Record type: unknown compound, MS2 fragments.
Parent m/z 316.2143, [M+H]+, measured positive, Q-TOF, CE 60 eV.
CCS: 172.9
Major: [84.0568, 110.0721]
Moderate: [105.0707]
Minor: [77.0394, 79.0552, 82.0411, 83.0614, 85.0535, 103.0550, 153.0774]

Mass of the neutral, [M+H]+ basis: 316.2143 - 1.0073 = 315.2070 Da
Got 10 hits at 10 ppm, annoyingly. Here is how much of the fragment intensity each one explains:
C14H26FN5O2 -0.1 ppm, 100%
C15H30N3O2P -1.7 ppm, 99%
C17H25N5O +3.5 ppm, 100%
C14H29N5OS -7.2 ppm, 99%
Parsimony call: C17H25N5O (+3.5 ppm, RDBE 8) beats C14H26FN5O2, which covers the fragments equally but needs more heteroatom kinds.
Which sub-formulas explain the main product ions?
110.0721 C5H8N3+, loss of C12H18N2O
84.0568 C3H6N3+, loss of C14H20N2O
Explained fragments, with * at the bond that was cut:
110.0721 *C(C)c1nncn1C
84.0568 *c1nncn1C
Everything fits 1-[2-methyl-2-(3-methylphenyl)propyl]-3-[1-(4-methyl-4H-1,2,4-triazol-3-yl)ethyl]urea, C17H25N5O, SMILES Cc1cccc(C(C)(C)CNC(=O)NC(C)c2nncn2C)c1.
